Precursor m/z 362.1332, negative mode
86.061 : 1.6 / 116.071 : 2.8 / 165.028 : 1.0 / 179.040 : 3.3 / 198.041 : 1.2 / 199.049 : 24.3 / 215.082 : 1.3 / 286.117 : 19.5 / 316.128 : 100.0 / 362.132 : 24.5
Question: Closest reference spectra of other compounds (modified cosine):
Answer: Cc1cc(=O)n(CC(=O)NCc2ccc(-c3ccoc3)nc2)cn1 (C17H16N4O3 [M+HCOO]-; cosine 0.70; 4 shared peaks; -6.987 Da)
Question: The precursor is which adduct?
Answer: [M+HCOO]-
Question: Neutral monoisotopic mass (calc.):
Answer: 317.1351
Question: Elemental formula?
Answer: C14H18F3N3O2
Question: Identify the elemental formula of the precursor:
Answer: C15H19F3N3O4-
Question: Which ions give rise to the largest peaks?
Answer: 316.128 C14H17F3N3O2-, 286.117 C13H15F3N3O-, 199.049 C9H6F3N2-
Question: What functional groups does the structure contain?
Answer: alcohol, secondary amine, benzene ring, imidazole, trifluoromethyl
Question: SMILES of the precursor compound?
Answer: Cn1c(CNC(C)(CO)CO)nc2cc(C(F)(F)F)ccc21
Question: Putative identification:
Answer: 2-methyl-2-({[1-methyl-5-(trifluoromethyl)-1H-1,3-benzodiazol-2-yl]methyl}amino)propane-1,3-diol
Question: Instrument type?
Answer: Bruker timsTOF Pro 2
Question: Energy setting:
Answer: 20/40/60 eV combined
Question: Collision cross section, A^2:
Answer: 182.2
